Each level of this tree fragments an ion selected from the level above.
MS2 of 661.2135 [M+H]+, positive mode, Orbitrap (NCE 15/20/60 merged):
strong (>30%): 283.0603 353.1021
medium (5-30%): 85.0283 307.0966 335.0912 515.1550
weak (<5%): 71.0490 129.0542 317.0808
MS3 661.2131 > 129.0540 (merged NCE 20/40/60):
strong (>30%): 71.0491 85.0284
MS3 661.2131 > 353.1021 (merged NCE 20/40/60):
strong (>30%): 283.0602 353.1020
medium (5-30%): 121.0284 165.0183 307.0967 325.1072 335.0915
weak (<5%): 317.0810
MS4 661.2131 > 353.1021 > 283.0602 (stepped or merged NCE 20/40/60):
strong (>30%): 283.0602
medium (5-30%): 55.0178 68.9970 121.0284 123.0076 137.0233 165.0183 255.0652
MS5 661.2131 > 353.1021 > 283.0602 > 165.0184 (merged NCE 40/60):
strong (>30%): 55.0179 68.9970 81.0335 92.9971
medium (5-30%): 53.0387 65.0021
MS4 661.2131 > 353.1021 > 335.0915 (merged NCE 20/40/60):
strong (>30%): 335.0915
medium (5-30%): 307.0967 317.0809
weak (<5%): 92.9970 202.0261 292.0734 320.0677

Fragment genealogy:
C32H37O15+ -(C26H28O12)-> C6H9O3+
C32H37O15+ -(C12H20O9)-> C20H17O6+ -(C4H6O)-> C16H11O5+
C32H37O15+ -(C12H20O9)-> C20H17O6+ -(H2O)-> C20H15O5+
1. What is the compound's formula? C32H36O15
2. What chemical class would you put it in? Isoflavonoids / Isoflavans
3. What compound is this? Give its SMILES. CC1OC(OCC2OC(OCC3(C)C=Cc4c(cc5occ(-c6ccc(O)cc6)c(=O)c5c4O)O3)C(O)C(O)C2O)C(O)C(O)C1O
